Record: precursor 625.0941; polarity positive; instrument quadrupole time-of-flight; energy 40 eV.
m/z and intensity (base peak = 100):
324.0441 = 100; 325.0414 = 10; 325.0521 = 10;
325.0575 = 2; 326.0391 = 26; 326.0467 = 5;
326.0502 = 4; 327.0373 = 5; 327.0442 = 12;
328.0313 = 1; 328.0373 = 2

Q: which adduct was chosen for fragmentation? [2M+Na]+. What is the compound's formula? C13H16ClNO3S. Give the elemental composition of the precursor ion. C26H32Cl2N2NaO6S2+.
